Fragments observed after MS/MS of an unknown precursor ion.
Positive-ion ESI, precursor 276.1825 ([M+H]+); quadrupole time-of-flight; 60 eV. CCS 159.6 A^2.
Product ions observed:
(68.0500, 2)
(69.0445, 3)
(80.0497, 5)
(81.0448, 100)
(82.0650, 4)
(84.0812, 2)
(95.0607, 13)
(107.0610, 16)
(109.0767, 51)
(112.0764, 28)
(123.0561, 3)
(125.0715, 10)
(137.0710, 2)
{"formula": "C14H21N5O", "smiles": "CCn1ccnc1CN1CCOC(Cn2cccn2)C1"}
